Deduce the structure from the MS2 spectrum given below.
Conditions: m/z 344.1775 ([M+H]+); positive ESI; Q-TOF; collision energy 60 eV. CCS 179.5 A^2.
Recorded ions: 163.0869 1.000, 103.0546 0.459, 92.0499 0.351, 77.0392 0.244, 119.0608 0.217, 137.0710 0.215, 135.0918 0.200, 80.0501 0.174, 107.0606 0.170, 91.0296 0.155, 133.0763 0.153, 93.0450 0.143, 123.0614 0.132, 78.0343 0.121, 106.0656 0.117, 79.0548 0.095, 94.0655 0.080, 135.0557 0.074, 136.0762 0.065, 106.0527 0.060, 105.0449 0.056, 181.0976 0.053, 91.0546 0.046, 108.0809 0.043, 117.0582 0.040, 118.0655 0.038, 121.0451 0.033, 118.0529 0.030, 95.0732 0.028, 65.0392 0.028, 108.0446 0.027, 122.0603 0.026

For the [M+H]+ case the neutral comes to 344.1775 - 1.0073 = 343.1702 Da.
formula_candidates=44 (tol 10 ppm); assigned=C19H22FN3O2; error=+1.8 ppm; rdbe=10
Fragment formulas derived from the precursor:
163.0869 C9H11N2O+, loss of C10H12FNO
137.0710 C7H9N2O+, loss of C12H14FNO
135.0918 C8H11N2+, loss of C11H12FNO2
119.0608 C7H7N2+, loss of C12H16FNO2
103.0546 C8H7+, loss of C11H16FN3O2
The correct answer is N-[2-(4-fluorophenyl)ethyl]-N-methyl-4-(morpholin-4-yl)pyridine-2-carboxamide, C19H22FN3O2, SMILES CN(CCc1ccc(F)cc1)C(=O)c1cc(N2CCOCC2)ccn1.
